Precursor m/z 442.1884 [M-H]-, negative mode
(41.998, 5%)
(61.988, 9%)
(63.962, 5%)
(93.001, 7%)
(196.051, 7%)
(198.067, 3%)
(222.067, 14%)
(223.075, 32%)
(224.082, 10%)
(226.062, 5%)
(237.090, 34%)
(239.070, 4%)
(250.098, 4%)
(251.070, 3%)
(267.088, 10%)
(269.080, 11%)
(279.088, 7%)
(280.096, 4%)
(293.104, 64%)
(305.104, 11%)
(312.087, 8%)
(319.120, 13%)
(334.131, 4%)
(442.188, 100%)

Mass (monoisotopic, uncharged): 443.1957
Formula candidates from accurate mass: C25H25N5O3 (-0.1 ppm), C18H35Cl2N3O5 (+0.7 ppm), C15H31FN5O7P (+2.6 ppm), C16H32Cl2FN7O2 (-4.9 ppm); 69 CHNOPSFCl formulas within 5 ppm
Molecular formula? C25H25N5O3
Fragment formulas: 319.120 C18H15N4O2-; 305.104 C17H13N4O2-; 293.104 C16H13N4O2-; 223.075 C13H9N3O-; 222.067 C13H8N3O-
Please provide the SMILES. COc1ccccc1N1CCN(C(=O)c2c[nH]c3c(c(C)nn3-c3ccccc3)c2=O)CC1
MS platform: Orbitrap ID-X
Energy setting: merged NCE 20/45/60
